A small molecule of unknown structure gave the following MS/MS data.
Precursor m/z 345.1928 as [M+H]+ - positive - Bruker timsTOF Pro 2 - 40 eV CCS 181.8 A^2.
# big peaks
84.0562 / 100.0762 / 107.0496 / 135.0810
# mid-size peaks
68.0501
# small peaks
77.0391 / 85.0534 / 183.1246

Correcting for [M+H]+, the parent compound comes out at 345.1928 - 1.0073 = 344.1855 Da.
10 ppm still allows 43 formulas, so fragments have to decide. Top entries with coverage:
C11H24N10OS 0.0 ppm, 100%
C18H24N4O3 +2.0 ppm, 100%
C16H21FN8 -5.2 ppm, 100%
Candidates C18H24N4O3 and C16H21FN8 share identical fragment coverage; final call C18H24N4O3 (+2.0 ppm, RDBE 9).
What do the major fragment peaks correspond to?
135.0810 C9H11O+, loss of C9H14N4O2
107.0496 C7H7O+, loss of C11H18N4O2; hydroxybenzyl
100.0762 C5H10NO+, loss of C13H15N3O2
84.0562 C3H6N3+, loss of C15H19NO3
68.0501 C4H6N+, loss of C14H19N3O3
Identified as C1(c2nncn2C)CC(OC)CN1C(=O)Cc1ccc(OCC)cc1 (molecular formula C18H24N4O3).
